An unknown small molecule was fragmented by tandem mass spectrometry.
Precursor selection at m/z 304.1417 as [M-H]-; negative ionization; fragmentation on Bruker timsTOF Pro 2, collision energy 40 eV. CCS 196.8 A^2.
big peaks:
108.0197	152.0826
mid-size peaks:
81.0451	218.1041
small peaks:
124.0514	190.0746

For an [M-H]- ion, the uncharged species has mass 304.1417 + 1.0073 = 305.1490 Da.
There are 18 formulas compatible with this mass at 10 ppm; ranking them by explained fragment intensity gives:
C14H19N5O3 +0.6 ppm, 100%
C12H24N3O4P -4.8 ppm, 100%
C14H19F4N3 -8.3 ppm, 100%
C12H16FN9 -7.5 ppm, 98%
On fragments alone C14H19N5O3 and C14H19F4N3 are a draw. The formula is C14H19N5O3 (+0.6 ppm, RDBE 8).
Subformula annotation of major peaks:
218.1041 C10H12N5O-, loss of C4H6O2
152.0826 C7H10N3O-, loss of C7H8N2O2
124.0514 C5H6N3O-, loss of C9H12N2O2
108.0197 C4H2N3O-, loss of C10H16N2O2
81.0451 C4H5N2-, loss of C10H13N3O3
Rough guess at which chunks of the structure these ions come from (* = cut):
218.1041 *n1ccc(NC(=O)c2cc(C)nn2CC)n1
152.0826 *NC(=O)c1cc(C)nn1CC
124.0514 *NC(=O)c1cc(C)nn1*
108.0197 *C(=O)Nc1ccn(*)n1
The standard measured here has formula C14H19N5O3 and structure CCn1nc(C)cc1C(=O)Nc1ccn(C(C)(C)C(=O)O)n1.
